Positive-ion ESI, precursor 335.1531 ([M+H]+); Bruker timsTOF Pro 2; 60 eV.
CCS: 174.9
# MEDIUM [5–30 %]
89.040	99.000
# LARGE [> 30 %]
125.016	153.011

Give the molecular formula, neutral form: C18H23ClN2O2
Q: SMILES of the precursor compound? CC(=O)N1CCC2CN(C(=O)c3ccc(C)cc3Cl)CC2CC1
